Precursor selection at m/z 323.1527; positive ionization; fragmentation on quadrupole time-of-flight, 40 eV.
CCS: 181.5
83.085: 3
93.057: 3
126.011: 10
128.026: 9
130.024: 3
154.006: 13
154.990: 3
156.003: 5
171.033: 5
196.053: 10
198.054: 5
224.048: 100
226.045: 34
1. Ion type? [M+H]+
2. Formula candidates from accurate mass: C17H23ClN2O2 (+1.9 ppm), C12H23FN4O3S (-6.4 ppm), C12H20F6N2O (-7.9 ppm); 38 CHNOPSFCl formulas within 10 ppm
3. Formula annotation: C17H23ClN2O2
4. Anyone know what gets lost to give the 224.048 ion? C6H13N
5. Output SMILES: c1(Cl)ccc(NC(=O)CCC)cc1C(=O)NC1CCCCC1
